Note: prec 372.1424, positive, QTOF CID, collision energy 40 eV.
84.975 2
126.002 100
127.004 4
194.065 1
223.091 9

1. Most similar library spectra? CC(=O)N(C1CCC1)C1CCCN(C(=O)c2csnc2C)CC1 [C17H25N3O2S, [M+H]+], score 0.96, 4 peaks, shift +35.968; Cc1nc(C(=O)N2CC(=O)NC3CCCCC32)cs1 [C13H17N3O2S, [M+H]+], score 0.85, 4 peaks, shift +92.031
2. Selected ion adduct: [M+H]+
3. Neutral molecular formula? C16H25N3O3S2
4. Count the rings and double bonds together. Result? 6
5. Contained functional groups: amide; sulfonamide
6. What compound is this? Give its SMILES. Cc1nscc1C(=O)N1CCCC(N(C2CCC2)S(C)(=O)=O)CC1
